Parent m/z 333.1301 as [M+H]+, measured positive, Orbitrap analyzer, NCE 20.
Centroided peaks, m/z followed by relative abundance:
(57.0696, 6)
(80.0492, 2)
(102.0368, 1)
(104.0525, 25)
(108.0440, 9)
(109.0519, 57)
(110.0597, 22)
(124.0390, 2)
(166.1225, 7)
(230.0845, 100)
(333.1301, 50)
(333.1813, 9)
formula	C14H24N2O3S2
groups	tertiary amine; sulfonamide; thioether; furan
smiles	CC(C)CS(=O)(=O)NCC(c1ccoc1)N1CCSCC1
